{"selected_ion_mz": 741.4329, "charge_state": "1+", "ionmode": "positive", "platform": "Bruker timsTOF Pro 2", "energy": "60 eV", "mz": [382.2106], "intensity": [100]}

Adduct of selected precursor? [2M+Na]+. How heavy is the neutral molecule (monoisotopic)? 359.2209. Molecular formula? C20H29N3O3.
